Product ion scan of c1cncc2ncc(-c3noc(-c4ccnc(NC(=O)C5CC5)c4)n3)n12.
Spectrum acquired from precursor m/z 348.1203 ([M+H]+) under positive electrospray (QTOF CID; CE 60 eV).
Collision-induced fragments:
162.0795/11%, 161.0466/30% [C7H5N4O+], 145.0518/10% [C7H5N4+], 144.0690/8% [C9H8N2+], 94.0534/100% [C5H6N2+], 93.0456/20% [C5H5N2+], 79.0300/7%, 69.0346/11% [C4H5O+]
Collision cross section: 191.4
